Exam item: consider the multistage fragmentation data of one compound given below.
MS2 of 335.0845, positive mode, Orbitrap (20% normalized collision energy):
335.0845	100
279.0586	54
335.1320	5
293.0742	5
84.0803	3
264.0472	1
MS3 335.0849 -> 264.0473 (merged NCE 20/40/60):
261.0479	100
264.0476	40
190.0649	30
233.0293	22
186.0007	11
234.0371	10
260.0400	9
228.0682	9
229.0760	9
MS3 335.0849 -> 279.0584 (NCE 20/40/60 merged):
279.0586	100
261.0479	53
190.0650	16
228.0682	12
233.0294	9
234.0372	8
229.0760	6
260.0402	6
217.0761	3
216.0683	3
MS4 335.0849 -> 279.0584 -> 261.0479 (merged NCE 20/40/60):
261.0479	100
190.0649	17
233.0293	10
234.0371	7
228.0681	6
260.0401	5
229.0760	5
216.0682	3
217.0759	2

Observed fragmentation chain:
C19H15N2O2S+ -(C3H5NO)-> C16H10NOS+
C19H15N2O2S+ -(C3H4O)-> C16H11N2OS+ -(H2O)-> C16H9N2S+
What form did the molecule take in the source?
[M+H]+
Formula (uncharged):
C19H14N2O2S
Translate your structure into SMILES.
CC(=O)COc1nc(-c2ccccc2)cc(-c2cccs2)c1C#N
